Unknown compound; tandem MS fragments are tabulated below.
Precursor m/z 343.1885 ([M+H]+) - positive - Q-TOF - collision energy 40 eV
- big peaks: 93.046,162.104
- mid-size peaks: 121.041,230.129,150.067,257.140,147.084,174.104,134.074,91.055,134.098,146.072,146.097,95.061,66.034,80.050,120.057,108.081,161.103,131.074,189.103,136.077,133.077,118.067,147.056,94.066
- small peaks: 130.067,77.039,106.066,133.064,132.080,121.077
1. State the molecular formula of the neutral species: C17H22N6O2
2. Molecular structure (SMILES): COCc1n[nH]c(C2CN(C(=O)c3cc(C)ncn3)CC2C2CC2)n1
